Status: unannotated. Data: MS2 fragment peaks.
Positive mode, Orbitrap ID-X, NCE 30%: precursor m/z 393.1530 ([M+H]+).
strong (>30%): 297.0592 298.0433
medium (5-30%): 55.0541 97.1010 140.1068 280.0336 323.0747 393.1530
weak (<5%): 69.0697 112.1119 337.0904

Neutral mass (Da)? 392.1460. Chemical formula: C19H19F3N4O2. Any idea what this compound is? (2,6-dimethylpiperidin-1-yl)[5-(furan-2-yl)-7-(trifluoromethyl)pyrazolo[1,5-a]pyrimidin-2-yl]methanone. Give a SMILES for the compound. c1(C(F)(F)F)cc(-c2ccco2)nc2cc(C(=O)N3C(C)CCCC3C)nn12.
